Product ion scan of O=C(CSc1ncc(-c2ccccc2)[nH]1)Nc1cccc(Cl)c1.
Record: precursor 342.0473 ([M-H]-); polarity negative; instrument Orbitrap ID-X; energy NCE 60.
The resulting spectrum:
57.975:91 [CNS-];
126.012:141 [C6H5ClN-];
143.061:112 [C9H7N2-];
160.023:24 [C9H6NS-];
174.026:437 [C9H6N2S-];
175.034:65 [C9H7N2S-];
187.034:1000 [C10H7N2S-];
215.029:150 [C11H7N2OS-]
